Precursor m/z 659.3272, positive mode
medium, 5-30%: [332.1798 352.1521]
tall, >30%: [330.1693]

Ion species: [2M+H]+. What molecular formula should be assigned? C17H22F3NO2. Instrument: Bruker timsTOF Pro 2. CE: 20 eV. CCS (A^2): 239.8.
